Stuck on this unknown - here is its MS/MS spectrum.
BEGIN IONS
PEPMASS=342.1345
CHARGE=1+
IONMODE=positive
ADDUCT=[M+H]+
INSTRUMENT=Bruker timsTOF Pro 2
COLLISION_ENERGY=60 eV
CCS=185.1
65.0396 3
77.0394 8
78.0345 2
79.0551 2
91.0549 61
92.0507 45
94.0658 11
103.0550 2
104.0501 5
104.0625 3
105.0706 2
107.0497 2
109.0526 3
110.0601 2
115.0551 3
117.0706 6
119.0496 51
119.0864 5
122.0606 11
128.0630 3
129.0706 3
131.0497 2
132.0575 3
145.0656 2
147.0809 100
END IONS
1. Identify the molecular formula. C19H19NO5
2. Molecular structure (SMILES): O=C(O)COc1cccc(NC(=O)Cc2ccc3c(c2)CCCO3)c1
